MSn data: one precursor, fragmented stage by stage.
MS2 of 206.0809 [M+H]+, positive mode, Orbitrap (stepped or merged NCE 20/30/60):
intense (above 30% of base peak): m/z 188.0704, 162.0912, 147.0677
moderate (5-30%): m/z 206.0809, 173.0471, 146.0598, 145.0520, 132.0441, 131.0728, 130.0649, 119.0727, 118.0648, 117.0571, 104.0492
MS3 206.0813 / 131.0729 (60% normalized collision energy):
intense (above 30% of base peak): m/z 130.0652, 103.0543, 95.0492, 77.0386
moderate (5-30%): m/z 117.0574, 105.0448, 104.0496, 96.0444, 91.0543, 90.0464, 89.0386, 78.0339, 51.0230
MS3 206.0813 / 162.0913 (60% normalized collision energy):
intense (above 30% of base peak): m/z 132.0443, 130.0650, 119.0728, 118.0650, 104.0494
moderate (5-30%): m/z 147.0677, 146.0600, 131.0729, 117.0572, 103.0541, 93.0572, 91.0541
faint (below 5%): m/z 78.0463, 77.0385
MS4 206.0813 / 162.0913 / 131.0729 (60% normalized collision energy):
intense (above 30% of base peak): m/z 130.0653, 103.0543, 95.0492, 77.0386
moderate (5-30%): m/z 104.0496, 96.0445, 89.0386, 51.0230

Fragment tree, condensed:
C11H12NO3+, minus C2H3O3 gives C9H9N+
C11H12NO3+, minus CO2 gives C10H12NO+, minus CH3O gives C9H9N+
FORMULA	C11H11NO3
NAME	5-Methoxy-2-methyl-1H-indole-3-carboxylic acid
SMILES	Cc1[nH]c2ccc(OC)cc2c1C(=O)O
